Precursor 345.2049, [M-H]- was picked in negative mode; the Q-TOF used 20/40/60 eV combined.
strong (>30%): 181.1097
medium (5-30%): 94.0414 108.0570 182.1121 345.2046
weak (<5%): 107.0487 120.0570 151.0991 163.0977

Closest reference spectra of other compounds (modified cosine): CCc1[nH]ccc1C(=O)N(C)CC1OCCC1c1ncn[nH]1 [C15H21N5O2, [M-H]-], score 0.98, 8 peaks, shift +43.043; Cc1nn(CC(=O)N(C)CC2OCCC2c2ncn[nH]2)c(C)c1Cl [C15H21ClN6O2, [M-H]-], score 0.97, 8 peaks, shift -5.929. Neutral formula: C17H26N6O2. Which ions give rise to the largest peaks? 181.1097 C8H13N4O-, 151.0991 C7H11N4-, 108.0570 C5H6N3-, 94.0414 C4H4N3-. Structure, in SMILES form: CCn1nc(C)c(CC(=O)N(C)CC2OCCC2c2ncn[nH]2)c1C.
